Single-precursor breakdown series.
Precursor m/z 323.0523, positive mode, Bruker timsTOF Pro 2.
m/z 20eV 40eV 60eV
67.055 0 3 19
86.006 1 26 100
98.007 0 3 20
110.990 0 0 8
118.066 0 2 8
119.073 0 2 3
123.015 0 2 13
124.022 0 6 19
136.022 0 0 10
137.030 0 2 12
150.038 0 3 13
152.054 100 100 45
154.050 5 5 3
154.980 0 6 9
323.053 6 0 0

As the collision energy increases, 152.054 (C8H10NS+) gives way to 86.006 (C3H4NS+) as the dominant ion.
Q: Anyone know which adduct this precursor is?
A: [M+H]+
Q: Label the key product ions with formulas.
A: 152.054 C8H10NS+, 150.038 C8H8NS+, 137.030 C7H7NS+, 124.022 C6H6NS+, 123.015 C6H5NS+, 98.007 C4H4NS+, 86.006 C3H4NS+, 67.055 C5H7+
Q: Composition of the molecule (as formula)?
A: C14H14N2O3S2
Q: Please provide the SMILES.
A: O=C(O)c1ccc(C(=O)NC2(c3nccs3)CCCC2)s1
